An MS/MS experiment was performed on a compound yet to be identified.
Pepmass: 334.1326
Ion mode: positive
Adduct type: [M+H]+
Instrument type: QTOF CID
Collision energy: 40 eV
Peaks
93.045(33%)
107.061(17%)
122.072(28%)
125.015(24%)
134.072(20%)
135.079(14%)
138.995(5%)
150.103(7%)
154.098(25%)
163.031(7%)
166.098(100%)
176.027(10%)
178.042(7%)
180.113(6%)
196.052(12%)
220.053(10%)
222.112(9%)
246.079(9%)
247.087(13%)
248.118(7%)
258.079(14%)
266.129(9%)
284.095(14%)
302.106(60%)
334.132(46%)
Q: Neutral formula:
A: C17H20ClN3O2
Q: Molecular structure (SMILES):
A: COCc1nc(C)cc(N2CCC(O)C2c2ccc(Cl)cc2)n1
